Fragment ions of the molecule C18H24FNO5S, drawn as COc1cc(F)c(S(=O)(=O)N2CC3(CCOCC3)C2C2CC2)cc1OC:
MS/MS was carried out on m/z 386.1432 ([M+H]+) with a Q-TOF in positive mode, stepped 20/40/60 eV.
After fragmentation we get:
[77.039 98]
[79.055 71]
[84.038 51]
[91.055 56]
[97.045 65]
[105.071 63]
[107.086 54]
[112.033 119]
[121.102 53]
[127.056 62]
[133.102 54]
[143.051 205]
[151.113 108]
[155.051 822]
[171.046 509]
[219.013 999]
[248.039 320]
[386.144 132]
